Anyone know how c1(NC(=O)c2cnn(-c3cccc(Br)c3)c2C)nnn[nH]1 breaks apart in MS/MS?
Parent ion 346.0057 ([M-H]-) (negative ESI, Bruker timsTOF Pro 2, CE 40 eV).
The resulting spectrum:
strong (>30%): 234.9875 [C10H8BrN2-] 259.9824 [C11H7BrN3-] 302.9884
medium (5-30%): 65.9980 78.9185 [Br-] 194.9556 218.9555 [C9H4BrN2-]
